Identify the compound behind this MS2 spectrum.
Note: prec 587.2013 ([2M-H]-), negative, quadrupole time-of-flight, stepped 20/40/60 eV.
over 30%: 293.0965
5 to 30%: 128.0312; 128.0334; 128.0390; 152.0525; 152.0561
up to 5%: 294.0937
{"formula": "C14H18N2O3S", "smiles": "O=C(O)C1CC1C(=O)NCCc1nc2c(s1)CCCC2"}
